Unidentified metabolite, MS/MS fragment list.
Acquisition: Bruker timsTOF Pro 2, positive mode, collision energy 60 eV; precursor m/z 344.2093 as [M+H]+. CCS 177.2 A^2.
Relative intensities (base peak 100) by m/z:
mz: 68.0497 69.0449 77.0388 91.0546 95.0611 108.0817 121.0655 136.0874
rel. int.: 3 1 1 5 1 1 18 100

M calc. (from [M+H]+): 344.2093 - 1.0073 = 343.2020 Da
Accurate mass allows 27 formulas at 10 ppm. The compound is C18H25N5O2 (+3.5 ppm, 9 rings plus double bonds).
With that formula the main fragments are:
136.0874 C7H10N3+, loss of C11H16N2O2
121.0655 C8H9O+, loss of C10H17N5O
91.0546 C7H7+, loss of C11H19N5O2; benzyl/tropylium
68.0497 C4H6N+, loss of C14H20N4O2
Bond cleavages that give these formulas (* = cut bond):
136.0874 *C1CCCn2nc(C)nc21
121.0655 *Cc1cccc(OC)c1
91.0546 *Cc1cccc(*)c1
Which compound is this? 1-[1-(3-methoxyphenyl)propan-2-yl]-3-{2-methyl-5H,6H,7H,8H-[1,2,4]triazolo[1,5-a]pyridin-8-yl}urea, C18H25N5O2, SMILES COc1cccc(CC(C)NC(=O)NC2CCCn3nc(C)nc32)c1.
